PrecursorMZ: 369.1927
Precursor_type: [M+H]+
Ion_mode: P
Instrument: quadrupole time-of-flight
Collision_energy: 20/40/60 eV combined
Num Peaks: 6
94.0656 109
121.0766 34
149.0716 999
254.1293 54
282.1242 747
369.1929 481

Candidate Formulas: C20H24N4O3 (+1.6 ppm), C13H29FN6OS2 (+7.0 ppm), C10H25ClF4N8 (+7.4 ppm); 59 CHNOPSFCl formulas within 10 ppm
Formula: C20H24N4O3
Fragments: 282.1242 C16H16N3O2+, 254.1293 C15H16N3O+, 149.0716 C8H9N2O+
Rdbe: 11
Smiles: Cc1ccc(NC(=O)c2ccc(N(C)C)nc2)cc1C(=O)N1CCOCC1
